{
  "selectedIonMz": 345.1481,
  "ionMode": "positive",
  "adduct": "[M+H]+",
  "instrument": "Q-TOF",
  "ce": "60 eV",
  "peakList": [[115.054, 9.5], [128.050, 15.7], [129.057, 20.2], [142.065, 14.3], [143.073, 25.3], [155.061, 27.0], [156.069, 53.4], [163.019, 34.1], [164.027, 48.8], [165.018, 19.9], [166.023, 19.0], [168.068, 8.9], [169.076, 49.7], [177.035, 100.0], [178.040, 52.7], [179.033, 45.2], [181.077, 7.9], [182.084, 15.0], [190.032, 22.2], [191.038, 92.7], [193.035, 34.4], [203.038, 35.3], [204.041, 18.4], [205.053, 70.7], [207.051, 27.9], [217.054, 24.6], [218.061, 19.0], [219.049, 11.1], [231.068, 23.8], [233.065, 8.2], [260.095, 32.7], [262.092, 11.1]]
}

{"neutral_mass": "344.1404", "precursor_ion": "C18H22ClN4O+", "fragments": "260.095 C14H15ClN3+; 205.053 C11H10ClN2+; 203.038 C11H8ClN2+; 191.038 C10H8ClN2+; 169.076 C11H9N2+; 164.027 C9H7ClN+; 156.069 C10H8N2+; 155.061 C10H7N2+", "formula": "C18H21ClN4O", "rdbe": "10", "groups": "amide, tertiary amine, aniline nitrogen, benzene ring, pyridine, piperazine, aryl chloride", "smiles": "O=C(CN1CCN(c2ccnc3cc(Cl)ccc23)CC1)NC1CC1"}
